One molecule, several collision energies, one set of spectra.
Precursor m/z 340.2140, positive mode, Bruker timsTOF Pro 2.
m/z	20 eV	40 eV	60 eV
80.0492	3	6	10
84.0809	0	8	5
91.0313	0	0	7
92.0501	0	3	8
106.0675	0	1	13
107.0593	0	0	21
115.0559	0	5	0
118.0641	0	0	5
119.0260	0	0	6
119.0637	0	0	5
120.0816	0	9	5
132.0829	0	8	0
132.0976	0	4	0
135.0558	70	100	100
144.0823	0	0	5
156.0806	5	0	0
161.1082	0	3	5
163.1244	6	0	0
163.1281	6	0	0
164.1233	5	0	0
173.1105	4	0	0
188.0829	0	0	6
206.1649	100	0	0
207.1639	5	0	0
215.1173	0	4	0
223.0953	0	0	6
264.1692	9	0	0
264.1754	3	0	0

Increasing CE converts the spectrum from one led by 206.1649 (C12H20N3+) to one led by 135.0558 (C7H7N2O+).
Question: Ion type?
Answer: [M+H]+
Question: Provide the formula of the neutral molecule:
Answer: C19H25N5O
Question: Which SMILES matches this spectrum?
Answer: Cc1ccc(NC(=O)N(C)CC2CCN(C)C2c2cccnc2)cn1
Question: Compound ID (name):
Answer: 3-methyl-3-{[(2R,3S)-1-methyl-2-(pyridin-3-yl)pyrrolidin-3-yl]methyl}-1-(6-methylpyridin-3-yl)urea
